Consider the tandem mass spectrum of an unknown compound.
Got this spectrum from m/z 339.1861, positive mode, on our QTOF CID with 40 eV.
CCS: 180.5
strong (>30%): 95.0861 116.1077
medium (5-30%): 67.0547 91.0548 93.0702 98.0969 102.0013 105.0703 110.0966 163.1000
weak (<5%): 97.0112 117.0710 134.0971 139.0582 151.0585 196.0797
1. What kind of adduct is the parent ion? [M+H]+
2. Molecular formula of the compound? C16H26N4O2S
3. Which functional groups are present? amide, tertiary amine, morpholine
4. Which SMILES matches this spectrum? CC1(C)CN(C2(CNC(=O)c3cnns3)CCCCC2)CCO1
5. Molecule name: N-{[1-(2,2-dimethylmorpholin-4-yl)cyclohexyl]methyl}-1,2,3-thiadiazole-5-carboxamide
